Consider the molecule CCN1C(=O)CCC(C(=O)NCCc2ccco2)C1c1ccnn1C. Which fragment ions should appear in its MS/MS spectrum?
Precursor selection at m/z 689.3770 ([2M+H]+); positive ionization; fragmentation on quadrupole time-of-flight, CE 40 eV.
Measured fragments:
{"mz": [163.086, 208.144, 234.124, 236.121, 345.192], "intensity": [25, 26, 100, 5, 74], "ion": ["C9H11N2O+", "C11H18N3O+", "C12H16N3O2+", "", "C18H25N4O3+"]}
